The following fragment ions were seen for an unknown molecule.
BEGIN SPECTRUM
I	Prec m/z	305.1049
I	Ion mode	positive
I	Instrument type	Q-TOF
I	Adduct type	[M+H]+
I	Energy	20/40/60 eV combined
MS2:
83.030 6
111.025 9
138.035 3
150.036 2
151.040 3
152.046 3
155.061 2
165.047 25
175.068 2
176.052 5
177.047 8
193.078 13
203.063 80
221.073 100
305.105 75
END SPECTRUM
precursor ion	C14H14FN4O3+
fragments	221.073 C11H10FN2O2+, 203.063 C11H8FN2O+, 193.078 C10H10FN2O+, 177.047 C9H6FN2O+, 176.052 C10H7FNO+, 165.047 C8H6FN2O+, 152.046 C6H6N3O2+
formula	C14H13FN4O3
rdbe	10
name	(3R,5R)-1-(5-fluoro-1,3-benzoxazol-2-yl)-5-(3-methyl-1,2,4-oxadiazol-5-yl)pyrrolidin-3-ol
smiles	Cc1noc(C2CC(O)CN2c2nc3cc(F)ccc3o2)n1
